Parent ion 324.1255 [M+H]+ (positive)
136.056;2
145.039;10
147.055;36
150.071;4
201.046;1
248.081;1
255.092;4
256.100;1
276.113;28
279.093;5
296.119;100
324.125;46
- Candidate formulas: C17H14FN5O (0.0 ppm), C11H21F4NO3S (+1.2 ppm), C17H22FNS2 (+1.4 ppm), C14H23F2NOS2 (-2.1 ppm), C7H20F3N7S2 (+2.6 ppm); 23 CHNOPSFCl formulas within 5 ppm
- Based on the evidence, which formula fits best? C17H14FN5O
- In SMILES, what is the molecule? O=C(c1cncc(-n2ccnn2)c1)N1CCCc2ccc(F)cc21
- Which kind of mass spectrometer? Orbitrap ID-X
- Energy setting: 20% (normalized)
